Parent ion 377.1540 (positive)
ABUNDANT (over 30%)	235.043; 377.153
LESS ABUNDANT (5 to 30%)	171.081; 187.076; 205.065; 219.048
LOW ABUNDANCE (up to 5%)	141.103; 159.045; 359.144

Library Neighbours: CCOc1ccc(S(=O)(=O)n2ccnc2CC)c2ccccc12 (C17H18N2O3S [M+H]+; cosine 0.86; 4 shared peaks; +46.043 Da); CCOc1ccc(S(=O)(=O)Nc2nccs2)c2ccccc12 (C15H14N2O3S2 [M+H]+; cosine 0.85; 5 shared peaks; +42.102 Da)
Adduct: [M+H]+
Formula: C19H24N2O4S
Precursor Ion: C19H25N2O4S+
Smiles: CC(C)N1CCC(NS(=O)(=O)c2ccc(OCC)c3ccccc23)C1=O
Instrument: Bruker timsTOF Pro 2
Collision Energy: 20 eV
Ccs: 191.5
